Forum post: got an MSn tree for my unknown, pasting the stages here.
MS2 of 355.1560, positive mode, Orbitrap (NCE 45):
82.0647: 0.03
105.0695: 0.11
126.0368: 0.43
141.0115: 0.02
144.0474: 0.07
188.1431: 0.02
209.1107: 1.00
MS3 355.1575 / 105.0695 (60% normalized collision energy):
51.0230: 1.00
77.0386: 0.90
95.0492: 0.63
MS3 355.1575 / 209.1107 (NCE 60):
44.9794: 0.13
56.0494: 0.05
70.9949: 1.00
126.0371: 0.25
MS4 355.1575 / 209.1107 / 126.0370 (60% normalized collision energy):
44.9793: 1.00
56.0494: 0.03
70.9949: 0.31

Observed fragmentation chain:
C17H24N4NaOS+, minus C6H7N2NaO gives C11H17N2S+, minus C5H9N gives C6H8NS+
Q: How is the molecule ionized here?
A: [M+Na]+
Q: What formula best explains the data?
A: C17H24N4OS
Q: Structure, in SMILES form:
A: CCc1nc(CN2CCCCC2c2nnc(C3CCC3)o2)cs1
